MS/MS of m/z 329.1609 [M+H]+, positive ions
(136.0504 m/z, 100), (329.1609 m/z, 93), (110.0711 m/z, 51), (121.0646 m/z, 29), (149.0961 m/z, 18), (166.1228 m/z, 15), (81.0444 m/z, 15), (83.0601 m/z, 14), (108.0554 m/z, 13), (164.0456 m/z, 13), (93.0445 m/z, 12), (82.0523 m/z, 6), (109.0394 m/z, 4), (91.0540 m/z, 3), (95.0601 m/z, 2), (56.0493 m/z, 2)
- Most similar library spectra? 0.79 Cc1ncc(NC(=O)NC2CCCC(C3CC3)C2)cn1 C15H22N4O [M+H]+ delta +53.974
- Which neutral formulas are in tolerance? C17H20N4O3 (+0.3 ppm), C10H26ClN6O2P (-2.2 ppm), C12H23F3N4OS (-2.6 ppm), C16H24O7 (+4.3 ppm), C15H25N2O4P (-4.8 ppm); 24 CHNOPSFCl formulas within 5 ppm
- Give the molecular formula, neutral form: C17H20N4O3
- Identify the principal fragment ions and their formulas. 136.0504 C6H6N3O+, 121.0646 C8H9O+, 110.0711 C5H8N3+
- Substructure-indicative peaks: 110.0711 = histidine immonium
- Functional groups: imide, methoxy, urea, benzene ring, imidazole
- Predicted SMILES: COc1cccc(CCCN2C(=O)NC(Cc3cnc[nH]3)C2=O)c1
- MS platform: Orbitrap ID-X
- Which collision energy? NCE 20/45/60 merged
